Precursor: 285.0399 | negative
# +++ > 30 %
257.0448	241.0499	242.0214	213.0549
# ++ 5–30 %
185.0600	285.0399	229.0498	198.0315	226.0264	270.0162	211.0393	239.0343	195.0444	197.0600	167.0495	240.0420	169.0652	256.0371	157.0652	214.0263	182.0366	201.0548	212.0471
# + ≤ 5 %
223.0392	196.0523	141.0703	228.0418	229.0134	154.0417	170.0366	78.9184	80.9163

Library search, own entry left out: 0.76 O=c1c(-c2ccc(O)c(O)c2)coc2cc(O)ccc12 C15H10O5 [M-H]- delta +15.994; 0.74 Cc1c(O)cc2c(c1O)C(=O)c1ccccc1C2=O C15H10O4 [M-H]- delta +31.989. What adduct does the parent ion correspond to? [M-H]-. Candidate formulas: C9H3FN10O (-1.2 ppm), C8H13ClF2N4OS (+1.8 ppm), C15H10O6 (-2.0 ppm); 25 CHNOPSFCl formulas within 5 ppm. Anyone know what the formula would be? C15H10O6. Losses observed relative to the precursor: CO (carbon monoxide) to 257.0448. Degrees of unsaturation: 11. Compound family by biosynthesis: Polyketides / Polycyclic aromatic polyketides. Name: 3-hydroxymorindone. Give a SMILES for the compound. Cc1c(O)cc2c(c1O)C(=O)c1ccc(O)c(O)c1C2=O. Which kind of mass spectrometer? Orbitrap ID-X. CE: 60% (normalized).
